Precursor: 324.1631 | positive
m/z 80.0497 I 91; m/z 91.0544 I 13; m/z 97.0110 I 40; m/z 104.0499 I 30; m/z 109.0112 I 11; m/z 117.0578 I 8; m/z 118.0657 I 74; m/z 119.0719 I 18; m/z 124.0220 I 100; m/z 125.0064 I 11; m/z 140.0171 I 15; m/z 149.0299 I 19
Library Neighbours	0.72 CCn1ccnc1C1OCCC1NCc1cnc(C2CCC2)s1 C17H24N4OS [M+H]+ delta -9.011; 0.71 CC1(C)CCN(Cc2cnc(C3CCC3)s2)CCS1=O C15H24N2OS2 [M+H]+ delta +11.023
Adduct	[M+H]+
Candidate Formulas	C17H25NO3S (+1.0 ppm), C10H19F6N5 (+4.2 ppm), C13H24F2N3O2P (-4.9 ppm); 27 CHNOPSFCl formulas within 10 ppm
Formula	C17H25NO3S
Fragments	124.0220 C6H6NS+, 118.0657 C8H8N+, 104.0499 C7H6N+, 97.0110 C5H5S+, 80.0497 C5H6N+
Rdbe	6
Smiles	CCS(=O)(=O)c1ccccc1N1CCOCC2(CCCC2)C1
Name	10-[2-(ethanesulfonyl)phenyl]-7-oxa-10-azaspiro[4.6]undecane
Instrument	Bruker timsTOF Pro 2
Collision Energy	60 eV
Ccs	169.7
